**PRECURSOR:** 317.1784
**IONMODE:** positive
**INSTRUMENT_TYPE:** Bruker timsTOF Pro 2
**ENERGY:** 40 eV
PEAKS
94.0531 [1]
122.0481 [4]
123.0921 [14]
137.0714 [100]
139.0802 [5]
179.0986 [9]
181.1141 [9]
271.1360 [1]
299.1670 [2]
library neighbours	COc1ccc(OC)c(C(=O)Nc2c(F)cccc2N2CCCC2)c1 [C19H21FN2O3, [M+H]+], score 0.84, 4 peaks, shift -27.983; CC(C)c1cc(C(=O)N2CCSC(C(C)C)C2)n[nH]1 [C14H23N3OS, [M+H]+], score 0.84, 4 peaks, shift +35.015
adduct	[M+H]+
neutral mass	316.1699
formula	C17H21FN4O
rdbe	9
groups	amide; aniline nitrogen; benzene ring; pyrrolidine; pyrazole; aryl fluoride
smiles	C1CCCN1c1cccc(F)c1NC(=O)c1cc(C(C)C)[nH]n1
